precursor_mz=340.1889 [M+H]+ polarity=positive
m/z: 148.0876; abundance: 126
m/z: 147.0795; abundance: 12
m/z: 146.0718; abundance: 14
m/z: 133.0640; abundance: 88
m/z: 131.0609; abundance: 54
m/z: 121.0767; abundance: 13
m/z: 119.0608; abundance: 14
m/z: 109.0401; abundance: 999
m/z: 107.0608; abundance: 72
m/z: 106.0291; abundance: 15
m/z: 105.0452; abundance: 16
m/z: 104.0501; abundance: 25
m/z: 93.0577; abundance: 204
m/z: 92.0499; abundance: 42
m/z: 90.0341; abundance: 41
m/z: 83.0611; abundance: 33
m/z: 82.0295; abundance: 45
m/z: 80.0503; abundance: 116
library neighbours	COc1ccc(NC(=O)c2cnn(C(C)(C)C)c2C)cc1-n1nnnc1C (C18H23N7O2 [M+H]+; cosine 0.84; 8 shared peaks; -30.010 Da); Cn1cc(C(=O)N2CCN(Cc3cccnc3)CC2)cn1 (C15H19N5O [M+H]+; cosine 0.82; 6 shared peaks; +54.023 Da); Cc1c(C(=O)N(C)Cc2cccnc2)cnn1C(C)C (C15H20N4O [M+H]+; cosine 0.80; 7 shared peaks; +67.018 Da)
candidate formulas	C17H21N7O (+2.6 ppm), C21H25NO3 (-5.4 ppm), C18H26FNO4 (-8.7 ppm); 33 CHNOPSFCl formulas within 10 ppm
formula	C17H21N7O
fragments	148.0876 C8H10N3+, 131.0609 C8H7N2+, 109.0401 C5H5N2O+, 93.0577 C6H7N+, 92.0499 C6H6N+
rdbe	11
smiles	c1cc(NC(=O)c2cn(C(C)(C)C)nc2C)cc(-n2nnnc2C)c1
instrument	Bruker timsTOF Pro 2
collision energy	60 eV
ccs	181.2
